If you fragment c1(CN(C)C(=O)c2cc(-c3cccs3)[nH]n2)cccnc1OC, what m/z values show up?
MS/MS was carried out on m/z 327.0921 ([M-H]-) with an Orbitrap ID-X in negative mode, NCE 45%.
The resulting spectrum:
327.0916 [33], 281.0491 [25], 280.0414 [75], 277.0547 [47], 276.0460 [31], 250.0442 [41], 238.0436 [93], 163.0325 [50], 149.0170 [53], 107.9906 [100], 82.0292 [27], 65.0139 [85]
